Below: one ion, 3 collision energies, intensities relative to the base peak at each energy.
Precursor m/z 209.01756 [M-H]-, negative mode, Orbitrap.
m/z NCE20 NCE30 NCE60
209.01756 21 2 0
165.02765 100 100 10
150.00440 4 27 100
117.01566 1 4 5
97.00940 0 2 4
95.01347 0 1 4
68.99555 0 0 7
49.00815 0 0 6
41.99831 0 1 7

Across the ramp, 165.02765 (C5H4F3N2O-) is the base peak at the low end and 150.00440 (C4HF3N2O-) at the high end.
Question: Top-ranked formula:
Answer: C6H5F3N2O3
Question: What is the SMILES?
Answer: FC(F)(F)C1=NN(CC(=O)O)C(=O)C1
